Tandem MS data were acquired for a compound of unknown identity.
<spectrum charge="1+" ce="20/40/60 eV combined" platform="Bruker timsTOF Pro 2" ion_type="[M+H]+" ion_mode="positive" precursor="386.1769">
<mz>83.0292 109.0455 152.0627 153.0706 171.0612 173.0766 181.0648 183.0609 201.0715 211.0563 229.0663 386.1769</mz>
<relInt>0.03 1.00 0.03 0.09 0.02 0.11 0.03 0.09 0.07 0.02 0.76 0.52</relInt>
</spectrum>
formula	C22H24FNO4
smiles	CCOC(=O)C1CCN(C(=O)c2cccc(OCc3ccc(F)cc3)c2)CC1
name	ethyl 1-{3-[(4-fluorophenyl)methoxy]benzoyl}piperidine-4-carboxylate
